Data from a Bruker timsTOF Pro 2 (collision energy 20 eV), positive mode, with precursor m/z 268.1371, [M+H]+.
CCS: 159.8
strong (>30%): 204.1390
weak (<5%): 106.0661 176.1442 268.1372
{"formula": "C14H21NO2S", "smiles": "CCC(CC)C(=O)Nc1cccc(CS(C)=O)c1", "name": "2-ethyl-N-[3-(methanesulfinylmethyl)phenyl]butanamide"}
